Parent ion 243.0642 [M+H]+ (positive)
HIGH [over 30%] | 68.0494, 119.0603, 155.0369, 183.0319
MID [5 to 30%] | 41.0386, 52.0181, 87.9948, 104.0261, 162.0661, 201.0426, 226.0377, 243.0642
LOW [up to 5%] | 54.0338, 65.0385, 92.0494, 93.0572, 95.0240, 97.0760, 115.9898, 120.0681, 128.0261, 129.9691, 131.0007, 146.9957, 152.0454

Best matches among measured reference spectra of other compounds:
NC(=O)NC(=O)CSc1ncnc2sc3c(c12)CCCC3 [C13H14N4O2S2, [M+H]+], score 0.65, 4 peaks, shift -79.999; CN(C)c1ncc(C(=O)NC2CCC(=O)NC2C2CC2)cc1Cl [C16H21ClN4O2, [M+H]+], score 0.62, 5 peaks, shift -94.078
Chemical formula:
C9H11ClN4O2
Chemical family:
Pyrimidines and pyrimidine derivatives
Give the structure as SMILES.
N=C1CCCN1Cc1nc(O)nc(O)c1Cl
Compound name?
Tipiracil
Instrument:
Orbitrap ID-X, MSn scans merged into one pseudo-MS2
Which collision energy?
NCE 20/30/40/60 merged
